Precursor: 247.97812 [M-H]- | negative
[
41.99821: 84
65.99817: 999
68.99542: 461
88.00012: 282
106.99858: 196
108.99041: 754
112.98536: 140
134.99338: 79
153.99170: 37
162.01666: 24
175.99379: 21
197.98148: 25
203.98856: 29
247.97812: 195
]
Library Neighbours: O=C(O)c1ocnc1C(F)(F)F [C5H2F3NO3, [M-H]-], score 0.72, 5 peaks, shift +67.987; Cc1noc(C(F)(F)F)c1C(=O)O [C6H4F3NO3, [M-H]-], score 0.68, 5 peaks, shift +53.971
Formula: C6HF6NO3
Smiles: O=C(O)c1c(C(F)(F)F)noc1C(F)(F)F
Instrument: Orbitrap ID-X
Collision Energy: 45% (normalized)
